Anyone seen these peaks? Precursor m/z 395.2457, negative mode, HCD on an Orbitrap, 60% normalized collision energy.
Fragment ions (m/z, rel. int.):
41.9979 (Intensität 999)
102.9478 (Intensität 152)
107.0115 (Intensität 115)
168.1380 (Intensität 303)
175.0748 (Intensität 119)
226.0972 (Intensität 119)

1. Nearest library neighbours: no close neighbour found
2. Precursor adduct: [M-H]-
3. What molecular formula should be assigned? C23H32N4O2
